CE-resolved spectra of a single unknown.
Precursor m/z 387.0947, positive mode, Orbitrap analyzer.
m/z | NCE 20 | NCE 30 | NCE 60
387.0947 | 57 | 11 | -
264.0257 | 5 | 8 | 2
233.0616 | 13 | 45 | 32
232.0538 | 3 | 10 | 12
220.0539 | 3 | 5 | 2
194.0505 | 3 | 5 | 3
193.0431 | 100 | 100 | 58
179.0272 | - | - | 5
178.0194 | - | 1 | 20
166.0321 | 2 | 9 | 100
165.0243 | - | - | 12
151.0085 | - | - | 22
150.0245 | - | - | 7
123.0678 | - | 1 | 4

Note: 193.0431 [C9H9N2OS+] is the top peak at low CE, replaced by 166.0321 [C8H8NOS+] once the energy is high.
Adduct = [M+H]+
Fragments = 232.0538 C11H10N3OS+; 193.0431 C9H9N2OS+; 178.0194 C8H6N2OS+; 166.0321 C8H8NOS+; 165.0243 C8H7NOS+
Formula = C18H18N4O2S2
Smiles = COc1ccc2c(c1)SCC(NNC1=Nc3ccc(OC)cc3SC1)=N2
